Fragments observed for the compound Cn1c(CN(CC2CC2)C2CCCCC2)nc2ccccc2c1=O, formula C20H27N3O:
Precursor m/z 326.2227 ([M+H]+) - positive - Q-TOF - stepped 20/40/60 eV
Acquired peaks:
- 83.0866 | 3 [C6H11+]
- 84.0821 | 7 [C5H10N+]
- 112.1128 | 7 [C7H14N+]
- 166.1602 | 100 [C11H20N+]
- 326.2237 | 34 [C20H28N3O+]
Ion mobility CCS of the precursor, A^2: 183.5
